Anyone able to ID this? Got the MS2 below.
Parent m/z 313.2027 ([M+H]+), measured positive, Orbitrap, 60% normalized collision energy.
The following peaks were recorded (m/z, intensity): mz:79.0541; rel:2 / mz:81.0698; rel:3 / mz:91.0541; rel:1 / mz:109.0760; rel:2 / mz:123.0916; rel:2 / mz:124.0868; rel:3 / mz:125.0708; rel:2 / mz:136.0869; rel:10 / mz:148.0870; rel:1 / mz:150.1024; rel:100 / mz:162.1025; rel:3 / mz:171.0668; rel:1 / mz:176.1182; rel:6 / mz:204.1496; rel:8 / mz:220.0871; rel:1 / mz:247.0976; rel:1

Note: [M+H]+ assumed; M = 313.2027 - 1.0073 = 312.1954 Da.
How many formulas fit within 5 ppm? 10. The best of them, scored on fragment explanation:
C18H24N4O +1.3 ppm, 98%
C15H25FN4O2 -2.3 ppm, 98%
C8H22F2N10O +2.6 ppm, 13%
Fragment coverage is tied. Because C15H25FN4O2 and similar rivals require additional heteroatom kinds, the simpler C18H24N4O is chosen (+1.3 ppm; RDBE 9).
Observed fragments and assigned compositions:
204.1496 C12H18N3+, loss of C6H7NO
176.1182 C10H14N3+, loss of C8H11NO
150.1024 C8H12N3+, loss of C10H13NO
136.0869 C7H10N3+, loss of C11H15NO
81.0698 C6H9+, loss of C12H16N4O
Conclusion: 4,6-dimethyl-2-(3-{[(6-methylpyridin-2-yl)oxy]methyl}piperidin-1-yl)pyrimidine, C18H24N4O, Cc1cccc(OCC2CCCN(c3nc(C)cc(C)n3)C2)n1.
